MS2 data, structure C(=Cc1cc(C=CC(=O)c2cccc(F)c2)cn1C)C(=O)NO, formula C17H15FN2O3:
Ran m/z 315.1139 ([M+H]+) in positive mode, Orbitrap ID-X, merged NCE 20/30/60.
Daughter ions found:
(113.0395, 31),
(123.0238, 83),
(123.0349, 18),
(130.0650, 8),
(144.0442, 18),
(175.0866, 9),
(282.0932, 100),
(315.1153, 15)
